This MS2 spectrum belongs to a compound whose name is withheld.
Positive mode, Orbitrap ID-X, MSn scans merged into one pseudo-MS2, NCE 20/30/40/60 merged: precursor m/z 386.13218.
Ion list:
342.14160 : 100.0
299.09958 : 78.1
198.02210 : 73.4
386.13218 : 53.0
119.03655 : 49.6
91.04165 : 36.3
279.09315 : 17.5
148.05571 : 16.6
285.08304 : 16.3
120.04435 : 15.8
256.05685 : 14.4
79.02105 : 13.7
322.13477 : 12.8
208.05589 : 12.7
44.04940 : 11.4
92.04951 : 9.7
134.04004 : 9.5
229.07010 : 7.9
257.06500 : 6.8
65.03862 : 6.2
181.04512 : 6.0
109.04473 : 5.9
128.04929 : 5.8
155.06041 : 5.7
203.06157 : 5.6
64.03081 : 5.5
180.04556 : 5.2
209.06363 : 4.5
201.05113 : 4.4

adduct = [M+H]+
fragments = 342.14160 C19H18F2N3O+, 322.13477 C19H17FN3O+, 299.09958 C17H13F2N2O+, 285.08304 C16H11F2N2O+, 279.09315 C17H12FN2O+, 256.05685 C15H8F2NO+, 198.02210 C11H3FN2O+, 44.04940 C2H6N+
neutral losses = CO2 (carbon dioxide) to 342.14160
formula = C20H17F2N3O3
rdbe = 13
class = Quinolines and derivatives / Phenylquinolines
groups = carboxylic acid; secondary amine; aniline nitrogen; benzene ring; pyridine; piperazine; aryl fluoride
smiles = O=C(O)c1cn(-c2ccc(F)cc2)c2cc(N3CCNCC3)c(F)cc2c1=O
name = Sarafloxacin
